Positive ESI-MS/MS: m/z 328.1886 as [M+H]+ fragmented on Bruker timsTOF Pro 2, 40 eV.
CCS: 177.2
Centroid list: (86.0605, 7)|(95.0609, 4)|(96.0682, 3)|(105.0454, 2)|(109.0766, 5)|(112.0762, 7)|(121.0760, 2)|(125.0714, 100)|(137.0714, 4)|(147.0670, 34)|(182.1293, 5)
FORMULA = C16H21N7O
FRAGMENTS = 182.1293 C9H16N3O+; 147.0670 C7H7N4+; 125.0714 C6H9N2O+; 112.0762 C6H10NO+; 86.0605 C4H8NO+
GROUPS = tertiary amine; nitrile; morpholine; pyrazole; pyrimidine
SMILES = O1CCN(C)C(c2ccnn2C)C1CNc1nc(C)cc(C#N)n1
